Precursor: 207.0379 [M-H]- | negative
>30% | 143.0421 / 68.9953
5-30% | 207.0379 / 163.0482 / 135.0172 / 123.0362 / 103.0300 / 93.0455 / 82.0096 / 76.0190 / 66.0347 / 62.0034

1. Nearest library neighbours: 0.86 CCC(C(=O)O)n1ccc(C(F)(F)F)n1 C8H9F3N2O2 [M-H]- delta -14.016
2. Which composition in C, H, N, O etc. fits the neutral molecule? C7H7F3N2O2
3. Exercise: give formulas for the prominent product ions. 163.0482 C6H6F3N2-, 143.0421 C6H5F2N2-, 68.9953 CF3-
4. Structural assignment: CC(C(=O)O)n1ccc(C(F)(F)F)n1
5. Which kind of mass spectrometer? Orbitrap ID-X, MSn scans merged into one pseudo-MS2
6. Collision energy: stepped or merged NCE 20/30/40/60
